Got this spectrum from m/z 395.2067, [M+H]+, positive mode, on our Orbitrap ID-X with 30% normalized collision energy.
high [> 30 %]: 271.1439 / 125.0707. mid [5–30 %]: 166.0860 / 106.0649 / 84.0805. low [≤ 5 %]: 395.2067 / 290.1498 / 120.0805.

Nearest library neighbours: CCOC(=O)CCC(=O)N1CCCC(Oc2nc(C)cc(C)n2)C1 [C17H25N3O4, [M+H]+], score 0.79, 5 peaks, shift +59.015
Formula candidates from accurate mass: C14H27F5N4O3 (-2.3 ppm), C22H26N4O3 (-2.7 ppm), C22H31FO3S (+4.1 ppm), C15H26N10OS (-4.4 ppm), C15H32ClN6O2P (-4.7 ppm); 39 CHNOPSFCl formulas within 5 ppm
Provide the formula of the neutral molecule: C22H26N4O3
Top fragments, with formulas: 290.1498 C15H20N3O3+; 271.1439 C16H19N2O2+; 166.0860 C9H12NO2+; 125.0707 C6H9N2O+; 106.0649 C7H8N+; 84.0805 C5H10N+
What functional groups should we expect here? amide, lactam, benzene ring, piperidine, pyrimidine
Output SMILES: CCc1cnc(OC2CCN(C(=O)C3CC(=O)N(c4ccccc4)C3)CC2)nc1
